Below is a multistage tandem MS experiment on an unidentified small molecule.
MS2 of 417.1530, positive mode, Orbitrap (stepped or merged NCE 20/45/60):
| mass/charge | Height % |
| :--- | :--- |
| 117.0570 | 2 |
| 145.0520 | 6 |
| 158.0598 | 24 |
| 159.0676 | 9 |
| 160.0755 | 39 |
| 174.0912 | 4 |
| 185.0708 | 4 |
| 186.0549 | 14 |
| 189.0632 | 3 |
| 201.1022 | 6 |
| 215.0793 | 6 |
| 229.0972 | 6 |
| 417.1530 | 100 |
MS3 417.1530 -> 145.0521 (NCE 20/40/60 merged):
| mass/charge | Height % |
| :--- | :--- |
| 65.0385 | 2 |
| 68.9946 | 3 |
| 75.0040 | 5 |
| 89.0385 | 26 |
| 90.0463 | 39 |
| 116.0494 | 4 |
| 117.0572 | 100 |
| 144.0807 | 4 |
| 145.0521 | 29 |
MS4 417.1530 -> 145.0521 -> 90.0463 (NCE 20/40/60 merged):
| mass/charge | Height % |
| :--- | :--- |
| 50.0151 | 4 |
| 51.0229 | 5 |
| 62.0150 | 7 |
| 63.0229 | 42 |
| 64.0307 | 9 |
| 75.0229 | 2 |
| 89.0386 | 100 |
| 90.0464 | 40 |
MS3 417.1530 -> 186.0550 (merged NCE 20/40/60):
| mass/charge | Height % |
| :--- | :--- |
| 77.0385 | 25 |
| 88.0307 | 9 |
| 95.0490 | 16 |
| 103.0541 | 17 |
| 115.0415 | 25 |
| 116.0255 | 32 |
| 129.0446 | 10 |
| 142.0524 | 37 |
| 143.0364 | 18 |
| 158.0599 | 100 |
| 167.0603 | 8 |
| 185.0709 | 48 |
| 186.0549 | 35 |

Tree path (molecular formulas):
C21H20F3N4O2+ -(C10H12F3N3)-> C11H8NO2+
{"adduct": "[M+H]+", "formula": "C21H19F3N4O2", "smiles": "COc1ccc2nccc(C(=O)N3CCN(c4ccc(C(F)(F)F)cn4)CC3)c2c1"}
